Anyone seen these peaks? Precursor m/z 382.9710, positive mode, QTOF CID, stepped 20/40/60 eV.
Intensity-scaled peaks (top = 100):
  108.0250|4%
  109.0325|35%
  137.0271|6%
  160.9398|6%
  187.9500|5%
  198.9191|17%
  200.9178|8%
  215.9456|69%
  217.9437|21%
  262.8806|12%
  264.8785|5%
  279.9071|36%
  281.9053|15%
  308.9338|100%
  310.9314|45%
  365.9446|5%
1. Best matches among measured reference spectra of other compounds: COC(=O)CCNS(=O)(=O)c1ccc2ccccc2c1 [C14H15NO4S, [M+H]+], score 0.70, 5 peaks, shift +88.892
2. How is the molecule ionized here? [M+H]+
3. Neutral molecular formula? C11H12BrFN2O5S
4. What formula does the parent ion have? C11H13BrFN2O5S+
5. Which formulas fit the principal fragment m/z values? 308.9338 C8H7BrFN2O3S+; 279.9071 C7H4BrFNO3S+; 262.8806 C7HBrFO3S+; 215.9456 C7H4BrFNO+; 198.9191 C7HBrFO+
6. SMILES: C(CC(=O)OC)NS(=O)(=O)c1cc(C(N)=O)c(F)cc1Br
